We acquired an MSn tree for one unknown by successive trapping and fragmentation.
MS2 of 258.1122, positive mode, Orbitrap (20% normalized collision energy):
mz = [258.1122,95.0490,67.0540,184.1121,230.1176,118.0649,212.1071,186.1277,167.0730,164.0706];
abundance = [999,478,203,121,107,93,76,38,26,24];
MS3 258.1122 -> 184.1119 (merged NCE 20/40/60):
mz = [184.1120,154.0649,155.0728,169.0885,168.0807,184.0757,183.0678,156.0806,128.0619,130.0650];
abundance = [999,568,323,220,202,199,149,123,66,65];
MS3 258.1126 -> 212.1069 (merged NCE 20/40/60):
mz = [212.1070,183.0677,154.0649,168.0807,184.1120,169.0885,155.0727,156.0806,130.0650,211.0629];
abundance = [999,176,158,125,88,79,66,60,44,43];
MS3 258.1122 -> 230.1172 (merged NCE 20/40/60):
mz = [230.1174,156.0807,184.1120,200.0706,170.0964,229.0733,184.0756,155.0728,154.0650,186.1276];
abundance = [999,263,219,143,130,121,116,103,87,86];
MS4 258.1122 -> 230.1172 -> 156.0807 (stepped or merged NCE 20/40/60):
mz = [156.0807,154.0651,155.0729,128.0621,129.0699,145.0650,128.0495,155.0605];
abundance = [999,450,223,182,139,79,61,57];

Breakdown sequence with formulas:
C15H16NO3+ -(C2H2O3)-> C13H14N+
C15H16NO3+ -(CH2O2)-> C14H14NO+
C15H16NO3+ -(CO)-> C14H16NO2+ -(C3H6O2)-> C11H10N+
1. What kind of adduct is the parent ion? [M+H]+
2. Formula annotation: C15H15NO3
3. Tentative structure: O=C(O)C1CN(C(=O)C2CC23CC3)c2ccccc21
4. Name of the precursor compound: 1-{spiro[2.2]pentane-1-carbonyl}-2,3-dihydro-1H-indole-3-carboxylic acid
